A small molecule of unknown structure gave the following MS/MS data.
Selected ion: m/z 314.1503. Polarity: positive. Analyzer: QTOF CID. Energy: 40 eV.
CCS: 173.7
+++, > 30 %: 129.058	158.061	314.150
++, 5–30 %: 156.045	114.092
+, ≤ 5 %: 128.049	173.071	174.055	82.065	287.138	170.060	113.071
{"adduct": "[M+H]+", "neutral_mass": "313.1426", "precursor_ion": "C17H20N3O3+", "fragments": "173.071 C10H9N2O+; 158.061 C10H8NO+; 156.045 C10H6NO+; 129.058 C9H7N+; 128.049 C9H6N+; 114.092 C6H12NO+", "formula": "C17H19N3O3", "rdbe": "10", "groups": "amide, methoxy, benzene ring, pyridine, pyrrolidine", "smiles": "COCC1(C(N)=O)CCCN1C(=O)c1cccc2cnccc12"}
